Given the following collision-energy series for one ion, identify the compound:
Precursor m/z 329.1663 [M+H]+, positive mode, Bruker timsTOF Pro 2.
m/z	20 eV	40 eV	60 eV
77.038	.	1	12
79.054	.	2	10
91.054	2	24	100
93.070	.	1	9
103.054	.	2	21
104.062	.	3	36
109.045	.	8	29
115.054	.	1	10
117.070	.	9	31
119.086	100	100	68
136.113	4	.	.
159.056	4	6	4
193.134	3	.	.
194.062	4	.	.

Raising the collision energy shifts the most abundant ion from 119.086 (C9H11+) to 91.054 (C7H7+).
FRAGMENTS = 119.086 C9H11+; 117.070 C9H9+; 109.045 C7H6F+; 104.062 C8H8+; 103.054 C8H7+; 91.054 C7H7+; 77.038 C6H5+
FORMULA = C19H21FN2O2
SMILES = c1cc(CNC(=O)CNC(=O)Cc2cccc(F)c2)ccc1CC
